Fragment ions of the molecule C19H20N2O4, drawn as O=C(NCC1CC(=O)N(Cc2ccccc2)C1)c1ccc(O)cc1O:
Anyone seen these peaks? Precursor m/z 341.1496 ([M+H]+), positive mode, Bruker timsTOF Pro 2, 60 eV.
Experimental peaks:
65.0396  0.02 [C5H5+]
68.9982  0.02
81.0344  0.35 [C5H5O+]
91.0547  1.00 [C7H7+]
109.0290  0.10 [C6H5O2+]
137.0239  0.77 [C7H5O3+]
